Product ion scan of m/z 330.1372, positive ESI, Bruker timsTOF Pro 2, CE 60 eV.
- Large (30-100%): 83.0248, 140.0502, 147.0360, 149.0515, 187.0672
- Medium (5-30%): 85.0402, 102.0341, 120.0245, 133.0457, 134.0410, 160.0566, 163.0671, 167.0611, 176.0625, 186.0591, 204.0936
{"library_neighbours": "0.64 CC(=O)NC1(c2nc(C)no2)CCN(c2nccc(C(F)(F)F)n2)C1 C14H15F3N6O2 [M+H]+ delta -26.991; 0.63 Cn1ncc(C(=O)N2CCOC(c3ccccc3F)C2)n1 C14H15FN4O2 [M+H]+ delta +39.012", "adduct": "[M+H]+", "candidate_formulas": "C8H18ClF2N9O (+2.5 ppm), C16H16FN5O2 (+3.4 ppm), C9H24N5O4PS (+3.8 ppm), C16H24FNOS2 (+4.8 ppm), C11H16F5N5O (+7.4 ppm); 44 CHNOPSFCl formulas within 10 ppm", "formula": "C16H16FN5O2", "fragments": "187.0672 C11H8FN2+; 149.0515 C8H6FN2+; 147.0360 C8H4FN2+", "smiles": "CC(=O)NC1(c2nc(C)no2)CCN(c2ccc(C#N)cc2F)C1"}
